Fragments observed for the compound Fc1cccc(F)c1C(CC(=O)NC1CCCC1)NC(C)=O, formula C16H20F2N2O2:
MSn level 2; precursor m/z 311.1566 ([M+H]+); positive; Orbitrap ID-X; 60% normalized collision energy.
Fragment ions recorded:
- 60.0441	3
- 69.0696	22
- 121.0283	6
- 139.0352	16
- 142.0461	100
- 167.0302	24
- 184.0569	2
